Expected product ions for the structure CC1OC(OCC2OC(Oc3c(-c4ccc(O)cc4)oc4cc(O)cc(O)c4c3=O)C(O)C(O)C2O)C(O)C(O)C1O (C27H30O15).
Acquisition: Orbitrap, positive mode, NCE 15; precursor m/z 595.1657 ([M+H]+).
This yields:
ABUNDANT (above 30% of base peak): 287.055 [C15H11O6+]. LESS ABUNDANT (5-30%): 449.108 [C21H21O11+]. LOW ABUNDANCE (below 5%): 85.028 [C4H5O2+] 129.054 [C6H9O3+] 147.065 [C6H11O4+].
